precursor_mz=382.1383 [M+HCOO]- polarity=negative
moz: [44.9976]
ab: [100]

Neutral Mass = 337.1402
Candidate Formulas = C17H18F3N3O (-0.3 ppm), C11H20FN5O6 (+1.0 ppm), C9H22F3N5O3S (+1.6 ppm); 21 CHNOPSFCl formulas within 5 ppm
Formula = C17H18F3N3O
Precursor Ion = C18H19F3N3O3-
Rdbe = 9
Smiles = O=C(CCc1ccc(C(F)(F)F)cc1)N1CC(Cn2ccnc2)C1
Instrument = Orbitrap ID-X
Collision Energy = NCE 20%
